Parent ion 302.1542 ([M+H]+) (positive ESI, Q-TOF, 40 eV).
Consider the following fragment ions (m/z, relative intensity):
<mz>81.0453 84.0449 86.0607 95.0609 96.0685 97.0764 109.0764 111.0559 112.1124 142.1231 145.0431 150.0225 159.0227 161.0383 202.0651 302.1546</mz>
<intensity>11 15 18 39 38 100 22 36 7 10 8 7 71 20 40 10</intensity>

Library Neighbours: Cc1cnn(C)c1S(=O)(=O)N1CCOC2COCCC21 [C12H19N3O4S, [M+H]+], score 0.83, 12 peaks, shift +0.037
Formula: C13H23N3O3S
Fragments: 202.0651 C7H12N3O2S+; 97.0764 C5H9N2+; 95.0609 C5H7N2+
Smiles: Cc1cnn(C)c1S(=O)(=O)N1CCOCC1CC(C)C
